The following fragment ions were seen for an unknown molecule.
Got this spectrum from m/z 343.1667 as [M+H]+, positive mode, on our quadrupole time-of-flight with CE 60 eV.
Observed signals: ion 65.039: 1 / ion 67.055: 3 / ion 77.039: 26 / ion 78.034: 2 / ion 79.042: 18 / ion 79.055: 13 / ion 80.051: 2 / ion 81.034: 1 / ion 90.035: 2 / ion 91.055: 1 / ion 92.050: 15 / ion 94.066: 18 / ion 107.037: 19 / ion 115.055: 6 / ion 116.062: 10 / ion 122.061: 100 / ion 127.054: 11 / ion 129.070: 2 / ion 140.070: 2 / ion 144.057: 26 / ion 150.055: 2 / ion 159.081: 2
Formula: C19H22N2O4
Compound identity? 1-[4-hydroxy-2-(3-methoxyphenyl)pyrrolidin-1-yl]-2-(6-methoxypyridin-2-yl)ethan-1-one
Structure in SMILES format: COc1cccc(C2CC(O)CN2C(=O)Cc2cccc(OC)n2)c1
